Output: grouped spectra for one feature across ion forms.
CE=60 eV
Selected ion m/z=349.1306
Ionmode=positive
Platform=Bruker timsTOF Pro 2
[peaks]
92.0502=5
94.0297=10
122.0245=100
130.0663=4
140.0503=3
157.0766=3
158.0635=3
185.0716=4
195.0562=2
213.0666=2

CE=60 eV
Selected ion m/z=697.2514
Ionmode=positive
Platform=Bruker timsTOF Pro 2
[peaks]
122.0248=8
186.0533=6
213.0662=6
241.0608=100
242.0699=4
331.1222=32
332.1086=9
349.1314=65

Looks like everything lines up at 348.1233 from 349.1306 as [M+H]+; 348.1221 from 697.2514 as [2M+H]+ neutral.
formula	C19H16N4O3
fragments	from the [M+H]+ precursor, 185.0716 C11H9N2O+, 122.0245 C6H4NO2+, 94.0297 C5H4NO+, 92.0502 C6H6N+
smiles	O=C(NCc1ccccn1)c1cccc(NC(=O)c2ccc(O)nc2)c1
